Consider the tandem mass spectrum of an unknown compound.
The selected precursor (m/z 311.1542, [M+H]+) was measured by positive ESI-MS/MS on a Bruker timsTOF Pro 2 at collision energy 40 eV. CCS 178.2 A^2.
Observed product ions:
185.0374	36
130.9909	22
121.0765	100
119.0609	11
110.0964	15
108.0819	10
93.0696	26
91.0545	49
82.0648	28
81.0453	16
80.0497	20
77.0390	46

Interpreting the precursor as [M+H]+ gives M = 311.1542 - 1.0073, i.e. 310.1469 Da.
10 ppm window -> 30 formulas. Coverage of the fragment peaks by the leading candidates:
C22H18N2 -0.2 ppm, 91%
C14H19F5N2 +0.3 ppm, 94%
C12H16F2N8 +1.0 ppm, 91%
C14H22N4O2S +1.9 ppm, 97%
Candidates C14H22N4O2S and C14H19F5N2 share identical fragment coverage; final call C14H22N4O2S (+1.9 ppm, RDBE 6).
Taking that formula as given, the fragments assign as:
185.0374 C7H9N2O2S+, loss of C7H14N2
130.9909 C3H3N2O2S+, loss of C11H20N2
121.0765 C7H9N2+, loss of C7H14N2O2S
93.0696 C7H9+, loss of C7H14N4O2S
91.0545 C7H7+, loss of C7H16N4O2S
82.0648 C5H8N+, loss of C9H15N3O2S
81.0453 C4H5N2+, loss of C10H18N2O2S
80.0497 C5H6N+, loss of C9H17N3O2S
77.0390 C6H5+, loss of C8H18N4O2S
Putative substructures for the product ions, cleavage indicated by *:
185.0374 *S(=O)(=O)c1cnn(CC2CC2)c1
130.9909 *n1cc(S(*)(=O)=O)cn1
121.0765 *c1cnn(CC2CC2)c1
93.0696 *C1CC(*)C12CCC2
This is N-{3-aminospiro[3.3]heptan-1-yl}-1-(cyclopropylmethyl)-1H-pyrazole-4-sulfonamide (C14H22N4O2S): NC1CC(NS(=O)(=O)c2cnn(CC3CC3)c2)C12CCC2
